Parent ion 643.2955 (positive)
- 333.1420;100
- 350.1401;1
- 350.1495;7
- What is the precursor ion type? [2M+Na]+
- Molecular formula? C15H22N2O5
- Assign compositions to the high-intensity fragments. 333.1420 C15H22N2NaO5+
- MS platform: Bruker timsTOF Pro 2
- Energy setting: 40 eV
- CCS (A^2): 261.0
